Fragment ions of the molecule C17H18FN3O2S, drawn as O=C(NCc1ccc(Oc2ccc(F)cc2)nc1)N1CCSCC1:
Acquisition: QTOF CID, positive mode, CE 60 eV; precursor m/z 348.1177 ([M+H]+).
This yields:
133.0400|100%; 245.0722|93%;
203.0744|76%; 105.0450|66%;
78.0340|45%; 106.0289|35%;
96.0370|29%; 151.0507|22%;
95.0293|21%; 202.0664|20%;
174.0715|20%; 122.0403|16%;
90.0339|16%; 108.0447|15%;
76.0219|14%; 154.0650|10%
CCS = 187.8
